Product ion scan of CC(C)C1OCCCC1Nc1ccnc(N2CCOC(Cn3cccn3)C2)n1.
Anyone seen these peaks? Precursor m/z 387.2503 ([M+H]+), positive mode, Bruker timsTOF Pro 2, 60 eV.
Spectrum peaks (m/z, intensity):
137.083 [1000] [C6H9N4+]
125.071 [764] [C6H9N2O+]
107.061 [391] [C6H7N2+]
149.083 [250] [C7H9N4+]
193.109 [202] [C9H13N4O+]
71.050 [97] [C4H7O+]
81.045 [94] [C4H5N2+]
95.061 [77] [C5H7N2+]
94.040 [70] [C4H4N3+]
80.050 [64] [C5H6N+]
123.067 [62] [C5H7N4+]
151.098 [59] [C7H11N4+]
263.187 [44] [C14H23N4O+]
69.045 [41] [C3H5N2+]
175.098 [38] [C9H11N4+]
135.067 [37] [C6H7N4+]
CCS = 197.7
